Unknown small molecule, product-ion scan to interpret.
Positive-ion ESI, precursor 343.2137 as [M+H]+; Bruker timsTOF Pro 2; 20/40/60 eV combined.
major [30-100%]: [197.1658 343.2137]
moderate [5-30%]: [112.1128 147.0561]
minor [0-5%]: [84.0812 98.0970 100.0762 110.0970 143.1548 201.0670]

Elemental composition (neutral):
C19H26N4O2
Which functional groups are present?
amide, tertiary amine, benzene ring, piperidine, pyrimidine
Proposed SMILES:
CN1CCCC(CN(C)C(=O)CCn2cnc3ccccc3c2=O)C1
